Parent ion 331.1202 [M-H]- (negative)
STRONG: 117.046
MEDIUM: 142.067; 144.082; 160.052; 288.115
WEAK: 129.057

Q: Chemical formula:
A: C19H16N4O2
Q: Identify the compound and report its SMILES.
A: Cc1cccc2[nH]cc(CC(=O)Nc3ccc(-c4nnco4)cc3)c12
Q: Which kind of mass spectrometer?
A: Bruker timsTOF Pro 2
Q: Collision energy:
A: 40 eV
Q: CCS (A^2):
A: 194.8
